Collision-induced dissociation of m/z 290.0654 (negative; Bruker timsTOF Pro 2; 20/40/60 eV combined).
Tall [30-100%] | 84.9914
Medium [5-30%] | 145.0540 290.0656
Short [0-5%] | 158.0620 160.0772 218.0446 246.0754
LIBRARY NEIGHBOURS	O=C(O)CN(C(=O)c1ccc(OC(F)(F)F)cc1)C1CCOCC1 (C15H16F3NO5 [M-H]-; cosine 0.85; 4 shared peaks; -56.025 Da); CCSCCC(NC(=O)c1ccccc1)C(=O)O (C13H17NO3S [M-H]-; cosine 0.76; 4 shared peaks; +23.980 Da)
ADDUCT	[M-H]-
FORMULA	C12H12F3NO4
FRAGMENTS	84.9914 CF3O-
GROUPS	carboxylic acid; amide; benzene ring; trifluoromethyl
SMILES	CC(C(=O)O)N(C)C(=O)c1cccc(OC(F)(F)F)c1
